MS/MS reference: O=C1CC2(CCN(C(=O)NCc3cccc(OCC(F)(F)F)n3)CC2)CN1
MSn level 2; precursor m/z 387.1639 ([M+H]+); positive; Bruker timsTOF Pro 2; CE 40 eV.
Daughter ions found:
strong (>30%): 190.048 [C8H7F3NO+]
medium (5-30%): 155.119 [C8H15N2O+] 181.098 208.059 233.054 [C9H8F3N2O2+]
weak (<5%): 96.081 [C6H10N+] 121.053 139.087
Ion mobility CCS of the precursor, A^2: 186.4
